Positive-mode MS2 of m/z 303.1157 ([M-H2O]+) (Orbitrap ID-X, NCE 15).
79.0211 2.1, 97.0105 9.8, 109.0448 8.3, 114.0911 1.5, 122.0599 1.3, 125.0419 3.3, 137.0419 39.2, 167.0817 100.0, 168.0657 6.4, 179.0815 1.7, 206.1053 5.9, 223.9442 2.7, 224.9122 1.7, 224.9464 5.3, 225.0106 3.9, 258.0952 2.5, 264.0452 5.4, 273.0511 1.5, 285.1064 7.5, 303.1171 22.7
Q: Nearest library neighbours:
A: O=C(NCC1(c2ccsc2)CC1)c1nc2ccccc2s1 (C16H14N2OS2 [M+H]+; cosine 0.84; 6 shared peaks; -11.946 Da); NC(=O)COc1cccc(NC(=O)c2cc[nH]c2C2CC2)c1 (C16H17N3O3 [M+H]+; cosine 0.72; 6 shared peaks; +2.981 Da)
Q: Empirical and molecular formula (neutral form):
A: C14H19N5O2S
Q: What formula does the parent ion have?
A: C14H17N5OS+
Q: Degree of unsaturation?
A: 8
